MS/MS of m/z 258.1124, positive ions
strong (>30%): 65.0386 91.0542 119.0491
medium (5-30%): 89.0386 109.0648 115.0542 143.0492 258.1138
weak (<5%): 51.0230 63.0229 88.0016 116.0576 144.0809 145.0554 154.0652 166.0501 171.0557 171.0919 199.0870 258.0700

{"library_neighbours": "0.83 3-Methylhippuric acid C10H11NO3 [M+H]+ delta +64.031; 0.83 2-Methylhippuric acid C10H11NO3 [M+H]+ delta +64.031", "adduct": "[M+H]+", "candidate_formulas": "C15H15NO3 (-0.3 ppm), C7H19N3O5S (+2.3 ppm), C8H21ClN3O2P (-3.4 ppm); 13 CHNOPSFCl formulas within 5 ppm", "formula": "C15H15NO3", "class": "Organooxygen compounds / Carbonyl compounds", "name": "tolmetin", "smiles": "Cc1ccc(C(=O)c2ccc(CC(=O)O)n2C)cc1", "instrument": "Orbitrap ID-X, MSn scans merged into one pseudo-MS2", "collision_energy": "stepped or merged NCE 20/30/40/60"}
